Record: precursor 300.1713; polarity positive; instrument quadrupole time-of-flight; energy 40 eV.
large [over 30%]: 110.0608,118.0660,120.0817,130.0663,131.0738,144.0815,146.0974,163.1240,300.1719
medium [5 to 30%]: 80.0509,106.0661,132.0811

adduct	[M+H]+
neutral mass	299.1634
formula	C17H21N3O2
fragments	163.1240 C10H15N2+; 146.0974 C10H12N+; 144.0815 C10H10N+; 131.0738 C9H9N+; 130.0663 C9H8N+; 120.0817 C8H10N+; 118.0660 C8H8N+; 110.0608 C6H8NO+
groups	amide, pyridine, piperidine
smiles	Cc1noc(C)c1CC(=O)N1CCC(c2ccncc2)CC1
name	2-(3,5-dimethyl-1,2-oxazol-4-yl)-1-[4-(pyridin-4-yl)piperidin-1-yl]ethan-1-one
